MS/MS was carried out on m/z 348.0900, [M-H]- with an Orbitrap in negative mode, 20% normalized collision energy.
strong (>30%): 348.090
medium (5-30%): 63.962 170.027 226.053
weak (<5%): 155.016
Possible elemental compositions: C10H22ClFN3O5P (+0.9 ppm), C13H12F5N5O (+3.1 ppm), C17H19NO5S (-3.2 ppm), C15H13F2N5O3 (-3.9 ppm); 43 CHNOPSFCl formulas within 5 ppm. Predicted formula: C17H19NO5S. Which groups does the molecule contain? alcohol; sulfonamide; benzene ring. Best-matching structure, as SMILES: c1cccc(CS(=O)(=O)NCC(C)(O)c2ccc3c(c2)OCO3)c1.
